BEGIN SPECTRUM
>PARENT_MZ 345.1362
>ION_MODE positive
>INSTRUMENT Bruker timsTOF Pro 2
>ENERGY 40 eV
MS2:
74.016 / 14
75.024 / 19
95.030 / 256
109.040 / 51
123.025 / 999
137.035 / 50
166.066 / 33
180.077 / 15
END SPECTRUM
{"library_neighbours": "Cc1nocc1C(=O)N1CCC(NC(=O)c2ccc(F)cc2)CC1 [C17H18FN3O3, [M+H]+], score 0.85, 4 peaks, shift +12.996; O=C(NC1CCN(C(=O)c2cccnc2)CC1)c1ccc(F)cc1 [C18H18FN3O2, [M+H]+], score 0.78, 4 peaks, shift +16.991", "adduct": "[M+H]+", "candidate_formulas": "C17H17FN4O3 (+1.3 ppm), C10H25N4O5PS (+1.7 ppm), C12H17F5N4O2 (+5.1 ppm); 73 CHNOPSFCl formulas within 10 ppm", "formula": "C17H17FN4O3", "groups": "amide, methoxy, benzene ring, piperazine, aryl fluoride", "smiles": "COc1ccc(C(=O)N2CCN(C(=O)c3cccc(F)c3)CC2)nn1"}
